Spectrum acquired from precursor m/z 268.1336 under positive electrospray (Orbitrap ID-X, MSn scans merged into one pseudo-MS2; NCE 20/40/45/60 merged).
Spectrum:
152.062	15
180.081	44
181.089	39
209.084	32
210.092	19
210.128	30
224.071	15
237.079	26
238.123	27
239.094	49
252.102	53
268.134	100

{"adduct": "[M+H]+", "neutral_mass": "267.1259", "candidate_formulas": "C17H17NO2 (+1.5 ppm), C12H20F3NS (-2.0 ppm), C12H18ClN5 (+4.7 ppm); 10 CHNOPSFCl formulas within 5 ppm", "formula": "C17H17NO2", "fragments": "252.102 C16H14NO2+, 239.094 C15H13NO2+, 238.123 C16H16NO+, 237.079 C15H11NO2+, 210.128 C15H16N+, 209.084 C14H11NO+, 181.089 C13H11N+, 180.081 C13H10N+", "name": "HLY78", "smiles": "CCc1cccc2c1N(C)Cc1cc3c(cc1-2)OCO3"}
